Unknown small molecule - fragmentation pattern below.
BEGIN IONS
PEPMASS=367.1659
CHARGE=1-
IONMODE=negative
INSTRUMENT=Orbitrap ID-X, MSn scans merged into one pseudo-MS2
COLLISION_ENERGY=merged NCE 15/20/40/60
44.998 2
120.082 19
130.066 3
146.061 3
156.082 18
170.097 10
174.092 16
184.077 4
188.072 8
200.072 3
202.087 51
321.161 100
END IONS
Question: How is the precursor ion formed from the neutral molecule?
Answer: [M+HCOO]-
Question: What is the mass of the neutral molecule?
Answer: 322.1681
Question: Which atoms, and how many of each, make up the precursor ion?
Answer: C21H23N2O4-
Question: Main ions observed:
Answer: 321.161 C20H21N2O2-, 202.087 C12H12NO2-, 188.072 C11H10NO2-, 184.077 C12H10NO-, 174.092 C11H12NO-, 170.097 C12H12N-, 156.082 C11H10N-, 120.082 C8H10N-
Question: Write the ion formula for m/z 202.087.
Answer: C12H12NO2-
Question: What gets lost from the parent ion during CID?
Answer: CH2O2 (formic acid from the adduct) to 321.161
Question: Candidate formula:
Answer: C20H22N2O2
Question: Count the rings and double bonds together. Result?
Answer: 11
Question: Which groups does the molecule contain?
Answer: amide; lactam; benzene ring
Question: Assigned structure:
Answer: Cc1cccc(C)c1NC(=O)C1CC(=O)N(Cc2ccccc2)C1
